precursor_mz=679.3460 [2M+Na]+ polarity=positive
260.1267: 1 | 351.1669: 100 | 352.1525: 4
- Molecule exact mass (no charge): 328.1787
- Formula: C19H24N2O3
- What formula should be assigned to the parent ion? C38H48N4NaO6+
- Translate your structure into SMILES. COc1cccc(C2CCCN2C(=O)C2CC(=O)N(C3CC3)C2)c1
- Instrument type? Bruker timsTOF Pro 2
- Energy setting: 60 eV
- Collision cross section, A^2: 256.7
